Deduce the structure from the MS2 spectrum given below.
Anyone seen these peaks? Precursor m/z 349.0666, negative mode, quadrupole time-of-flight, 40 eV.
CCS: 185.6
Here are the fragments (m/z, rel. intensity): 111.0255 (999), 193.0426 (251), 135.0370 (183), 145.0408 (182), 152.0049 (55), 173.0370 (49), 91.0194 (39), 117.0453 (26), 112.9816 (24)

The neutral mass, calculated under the [M-H]- assumption, is 349.0666 + 1.0073 = 350.0739 Da.
Mass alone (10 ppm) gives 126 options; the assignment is C16H15FN2O4S, error +0.6 ppm, RDBE 10.
Explaining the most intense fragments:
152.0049 C6H4N2OS-, loss of C10H10FO3
111.0255 C6H4FO-, loss of C10H10N2O3S
91.0194 C6H3O-, loss of C10H11FN2O3S
The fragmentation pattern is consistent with C=CCOC(=O)c1sc(NC(=O)COc2ccccc2F)nc1C, formula C16H15FN2O4S.
